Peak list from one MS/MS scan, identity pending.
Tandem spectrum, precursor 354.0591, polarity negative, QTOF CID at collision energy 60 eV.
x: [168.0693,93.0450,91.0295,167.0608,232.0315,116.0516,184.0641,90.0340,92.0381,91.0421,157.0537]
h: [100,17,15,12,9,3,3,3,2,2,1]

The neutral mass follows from [M-H]- as 354.0591 + 1.0073 = 355.0664 Da.
Accurate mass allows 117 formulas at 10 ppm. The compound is C14H17N3O4S2 (+0.9 ppm, 8 rings plus double bonds).
Assigned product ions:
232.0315 C11H8N2O2S-, loss of C3H8NO2S
93.0450 C5H5N2-, loss of C9H11NO4S2
91.0295 C5H3N2-, loss of C9H13NO4S2
Output: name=N1-ethyl-N1-methyl-N4-(pyridin-2-yl)benzene-1,4-disulfonamide; formula=C14H17N3O4S2; smiles=CCN(C)S(=O)(=O)c1ccc(S(=O)(=O)Nc2ccccn2)cc1
